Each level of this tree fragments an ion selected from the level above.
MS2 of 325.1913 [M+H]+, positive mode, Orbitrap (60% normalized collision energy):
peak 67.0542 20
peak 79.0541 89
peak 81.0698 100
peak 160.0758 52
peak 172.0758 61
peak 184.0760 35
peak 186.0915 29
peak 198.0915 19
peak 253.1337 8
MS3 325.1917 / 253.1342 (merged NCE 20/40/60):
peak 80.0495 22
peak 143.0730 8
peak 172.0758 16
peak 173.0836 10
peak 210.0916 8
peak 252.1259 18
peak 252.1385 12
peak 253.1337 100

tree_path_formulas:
C20H25N2O2+, minus C4H8O gives C16H17N2O+
FORMULA	C20H24N2O2
SMILES	C=CC1CN2CCC1CC2C(O)c1ccnc2ccc(OC)cc12
